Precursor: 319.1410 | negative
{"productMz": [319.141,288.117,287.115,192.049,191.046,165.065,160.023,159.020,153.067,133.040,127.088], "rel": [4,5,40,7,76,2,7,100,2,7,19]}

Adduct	[M-H]-
Candidate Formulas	C15H20N4O4 (-0.6 ppm), C10H23F3N4O2S (-3.5 ppm), C18H19F3N2 (-5.5 ppm); 31 CHNOPSFCl formulas within 10 ppm
Formula	C15H20N4O4
Precursor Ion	C15H19N4O4-
Neutral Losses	CH4O (methanol) to 287.115
Smiles	C1CC(C(N)=O)CN(C(=O)Nc2cccc(CC(=O)OC)n2)C1
Name	methyl 2-{6-[(3-carbamoylpiperidine-1-carbonyl)amino]pyridin-2-yl}acetate
Instrument	Bruker timsTOF Pro 2
Collision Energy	20 eV
Ccs	200.2
